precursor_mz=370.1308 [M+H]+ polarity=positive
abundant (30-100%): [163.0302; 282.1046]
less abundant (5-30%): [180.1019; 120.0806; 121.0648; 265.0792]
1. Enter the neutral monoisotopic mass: 369.1237
2. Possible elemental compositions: C14H21F2NO8 (0.0 ppm), C18H16FN5O3 (-0.5 ppm), C11H21F5N3O3P (-1.5 ppm), C10H23N7O4S2 (-4.8 ppm); 47 CHNOPSFCl formulas within 5 ppm
3. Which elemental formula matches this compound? C18H16FN5O3
4. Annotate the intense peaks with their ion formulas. 180.1019 C10H14NO2+; 121.0648 C8H9O+; 120.0806 C8H10N+
5. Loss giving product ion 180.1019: C8H3FN4O
6. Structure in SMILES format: COC(=O)C(Cc1ccccc1)NC(=O)c1cc(F)ccc1-n1cnnn1
7. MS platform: Orbitrap ID-X
8. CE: NCE 20%
